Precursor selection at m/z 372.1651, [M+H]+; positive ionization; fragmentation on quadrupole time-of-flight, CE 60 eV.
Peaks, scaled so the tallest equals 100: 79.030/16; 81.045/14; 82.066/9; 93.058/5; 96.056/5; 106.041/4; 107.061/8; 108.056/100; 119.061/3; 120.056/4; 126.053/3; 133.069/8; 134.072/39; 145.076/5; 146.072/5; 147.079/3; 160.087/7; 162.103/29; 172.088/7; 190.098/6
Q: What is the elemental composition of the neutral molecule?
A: C16H20F3N5O2
Q: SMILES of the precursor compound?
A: O=C1CN(C(=O)C2CCN(c3cnccn3)CC2)CN1CCC(F)(F)F
